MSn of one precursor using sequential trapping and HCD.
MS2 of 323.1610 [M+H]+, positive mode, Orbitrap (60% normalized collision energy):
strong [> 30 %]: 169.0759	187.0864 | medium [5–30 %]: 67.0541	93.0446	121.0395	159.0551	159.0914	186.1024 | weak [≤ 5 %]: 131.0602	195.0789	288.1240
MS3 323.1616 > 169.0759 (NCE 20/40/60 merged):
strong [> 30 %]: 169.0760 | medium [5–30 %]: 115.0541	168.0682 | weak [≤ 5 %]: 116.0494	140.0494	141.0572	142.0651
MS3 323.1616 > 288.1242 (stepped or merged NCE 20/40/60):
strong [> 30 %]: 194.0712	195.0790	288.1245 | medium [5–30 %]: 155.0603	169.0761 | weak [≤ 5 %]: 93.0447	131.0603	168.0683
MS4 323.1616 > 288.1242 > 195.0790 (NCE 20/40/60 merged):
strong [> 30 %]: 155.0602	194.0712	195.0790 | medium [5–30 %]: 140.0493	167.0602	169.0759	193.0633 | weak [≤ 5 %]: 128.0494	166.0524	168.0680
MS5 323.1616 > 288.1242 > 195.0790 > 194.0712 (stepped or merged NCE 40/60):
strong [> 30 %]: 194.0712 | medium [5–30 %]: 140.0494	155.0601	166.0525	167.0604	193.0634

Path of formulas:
C17H19N6O+ -(C6H10N4O)-> C11H9N2+
C17H19N6O+ -(H5NO)-> C17H14N5+
1. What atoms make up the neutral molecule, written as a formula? C17H18N6O
2. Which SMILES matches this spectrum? C1CC(c2nnc3ccccn23)CCN1c1ccncc1C(N)=O
